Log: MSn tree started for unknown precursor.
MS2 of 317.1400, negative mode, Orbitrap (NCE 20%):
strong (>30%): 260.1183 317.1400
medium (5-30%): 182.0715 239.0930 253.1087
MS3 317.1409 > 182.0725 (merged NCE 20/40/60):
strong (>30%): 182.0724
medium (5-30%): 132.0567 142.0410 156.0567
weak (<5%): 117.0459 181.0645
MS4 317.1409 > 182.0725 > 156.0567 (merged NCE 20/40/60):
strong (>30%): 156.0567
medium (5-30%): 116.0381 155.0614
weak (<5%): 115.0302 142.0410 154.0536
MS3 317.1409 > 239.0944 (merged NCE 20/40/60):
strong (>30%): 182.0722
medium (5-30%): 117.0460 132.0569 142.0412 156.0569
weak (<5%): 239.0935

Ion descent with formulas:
C19H17N4O- -(C8H9NO)-> C11H8N3- -(C2H2)-> C9H6N3-
C19H17N4O- -(C6H6)-> C13H11N4O-
1. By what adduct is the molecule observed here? [M-H]-
2. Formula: C19H18N4O
3. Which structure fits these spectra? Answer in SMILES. CNC(=O)C1=C(C)Nc2nc3ccccc3n2C1c1ccccc1
